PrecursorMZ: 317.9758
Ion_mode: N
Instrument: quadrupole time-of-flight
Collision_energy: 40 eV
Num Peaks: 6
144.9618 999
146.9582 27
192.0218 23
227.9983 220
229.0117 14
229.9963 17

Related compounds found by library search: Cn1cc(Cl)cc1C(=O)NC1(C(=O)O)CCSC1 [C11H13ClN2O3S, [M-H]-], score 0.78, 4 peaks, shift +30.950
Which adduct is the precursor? [M-H]-
What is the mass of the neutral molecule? 318.9837
What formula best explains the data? C12H11Cl2NO3S
What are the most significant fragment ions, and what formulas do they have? 227.9983 C10H8Cl2NO-; 144.9618 C6H3Cl2-
Functional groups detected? carboxylic acid, amide, thioether, benzene ring, aryl chloride
Enter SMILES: O=C(NC1(C(=O)O)CCSC1)c1cccc(Cl)c1Cl
